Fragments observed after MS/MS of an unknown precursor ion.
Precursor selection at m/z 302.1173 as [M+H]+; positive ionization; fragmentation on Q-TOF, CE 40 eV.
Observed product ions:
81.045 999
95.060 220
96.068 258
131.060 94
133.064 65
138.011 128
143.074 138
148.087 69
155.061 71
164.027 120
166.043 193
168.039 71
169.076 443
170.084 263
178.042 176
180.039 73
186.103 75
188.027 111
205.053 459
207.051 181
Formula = C15H16ClN5
Smiles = CCc1c(NCc2cn[nH]c2)cnn1-c1ccccc1Cl
